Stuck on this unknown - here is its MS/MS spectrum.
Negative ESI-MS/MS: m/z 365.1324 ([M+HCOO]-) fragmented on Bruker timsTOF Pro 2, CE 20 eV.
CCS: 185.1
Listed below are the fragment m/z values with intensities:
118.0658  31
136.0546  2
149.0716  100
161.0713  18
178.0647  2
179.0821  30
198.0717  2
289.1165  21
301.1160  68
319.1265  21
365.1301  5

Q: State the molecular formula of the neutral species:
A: C17H18F2N2O2
Q: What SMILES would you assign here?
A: C(=O)(NCCc1cc(F)ccc1F)NC(CO)c1ccccc1
